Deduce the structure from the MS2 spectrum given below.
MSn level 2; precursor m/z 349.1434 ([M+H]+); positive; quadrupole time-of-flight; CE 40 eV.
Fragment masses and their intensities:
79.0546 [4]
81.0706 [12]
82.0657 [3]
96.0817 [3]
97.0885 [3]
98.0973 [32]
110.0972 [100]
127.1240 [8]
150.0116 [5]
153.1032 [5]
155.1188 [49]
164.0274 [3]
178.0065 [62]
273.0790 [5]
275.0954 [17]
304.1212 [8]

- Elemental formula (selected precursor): C17H22ClN4O2+
- For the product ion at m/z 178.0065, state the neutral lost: C8H17N3O
- What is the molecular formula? C17H21ClN4O2
- Structural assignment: CC1C(NC(=O)c2cc3cc(Cl)ccc3[nH]2)CCCN1CC(N)=O
- Name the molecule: N-[1-(carbamoylmethyl)-2-methylpiperidin-3-yl]-5-chloro-1H-indole-2-carboxamide
